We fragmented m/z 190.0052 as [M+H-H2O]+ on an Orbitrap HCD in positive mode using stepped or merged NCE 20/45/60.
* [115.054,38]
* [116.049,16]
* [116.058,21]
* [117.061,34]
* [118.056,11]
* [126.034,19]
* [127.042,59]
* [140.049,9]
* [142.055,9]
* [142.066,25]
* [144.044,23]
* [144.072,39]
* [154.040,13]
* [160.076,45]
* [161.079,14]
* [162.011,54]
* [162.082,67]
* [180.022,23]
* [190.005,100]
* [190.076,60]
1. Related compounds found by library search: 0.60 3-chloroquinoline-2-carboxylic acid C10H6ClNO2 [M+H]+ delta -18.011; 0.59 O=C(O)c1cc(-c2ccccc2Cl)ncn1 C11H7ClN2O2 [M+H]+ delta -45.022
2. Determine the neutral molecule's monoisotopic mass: 207.0087
3. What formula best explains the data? C10H6ClNO2
4. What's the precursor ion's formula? C10H5ClNO+
5. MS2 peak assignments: 162.011 C9H5ClN+; 127.042 C9H5N+; 126.034 C9H4N+
6. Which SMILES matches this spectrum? O=C(O)c1ccc(Cl)c2cccnc12
